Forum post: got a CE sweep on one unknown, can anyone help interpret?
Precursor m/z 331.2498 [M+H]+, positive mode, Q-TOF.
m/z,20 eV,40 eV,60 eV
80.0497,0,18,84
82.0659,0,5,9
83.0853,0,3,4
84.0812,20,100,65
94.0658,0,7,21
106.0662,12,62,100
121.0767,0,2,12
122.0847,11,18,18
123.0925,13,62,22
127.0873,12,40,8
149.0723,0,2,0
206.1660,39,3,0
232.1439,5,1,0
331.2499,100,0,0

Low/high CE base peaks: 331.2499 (C19H31N4O+) / 106.0662 (C7H8N+).
{"fragments": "206.1660 C12H20N3+; 127.0873 C6H11N2O+; 123.0925 C7H11N2+; 122.0847 C7H10N2+; 121.0767 C7H9N2+; 106.0662 C7H8N+; 94.0658 C6H8N+; 84.0812 C5H10N+", "formula": "C19H30N4O", "smiles": "C1CN(C(=O)NC2CCCCC2)CCC1NC(C)c1ccncc1"}
